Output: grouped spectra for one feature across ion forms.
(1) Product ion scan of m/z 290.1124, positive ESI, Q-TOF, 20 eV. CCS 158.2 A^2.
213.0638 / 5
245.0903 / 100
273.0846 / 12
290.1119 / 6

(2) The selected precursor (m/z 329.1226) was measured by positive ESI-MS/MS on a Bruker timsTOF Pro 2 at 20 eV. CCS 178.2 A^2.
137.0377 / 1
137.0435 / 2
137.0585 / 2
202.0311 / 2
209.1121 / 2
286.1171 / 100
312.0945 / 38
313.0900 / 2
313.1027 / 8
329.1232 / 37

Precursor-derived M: 306.1317 from 290.1124 as [M+H-NH3]+; 306.1334 from 329.1226 as [M+Na]+.
formula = C14H18N4O4
fragments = from the [M+H-NH3]+ precursor, 273.0846 C14H13N2O4+; 245.0903 C13H13N2O3+; 213.0638 C12H9N2O2+
smiles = CCC(=O)NC(C)C(=O)Nc1cccc(C(=O)NC(N)=O)c1
